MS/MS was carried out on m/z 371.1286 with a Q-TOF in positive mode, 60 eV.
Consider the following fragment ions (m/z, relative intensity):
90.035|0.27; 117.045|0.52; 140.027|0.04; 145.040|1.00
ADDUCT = [M+H]+
FORMULA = C19H19ClN4O2
SMILES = c1ccc2cn[nH]c2c1C(=O)Nc1ccc(CN2CCOCC2)c(Cl)c1
